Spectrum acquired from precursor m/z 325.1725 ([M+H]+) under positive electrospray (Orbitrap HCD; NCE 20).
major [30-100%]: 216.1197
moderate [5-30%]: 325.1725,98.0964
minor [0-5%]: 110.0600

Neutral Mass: 324.1649
Candidate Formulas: C12H28N4O2S2 (-0.4 ppm), C17H22F2N2O2 (+0.9 ppm), C11H24N4O7 (+2.2 ppm), C16H27ClF2O2 (-4.8 ppm), C13H29N2O3PS (+4.9 ppm); 18 CHNOPSFCl formulas within 5 ppm
Formula: C17H22F2N2O2
Smiles: Cc1cnccc1OCC1CCN(C(=O)C2CC(F)(F)C2)CC1
Name: 4-{[1-(3,3-difluorocyclobutanecarbonyl)piperidin-4-yl]methoxy}-3-methylpyridine
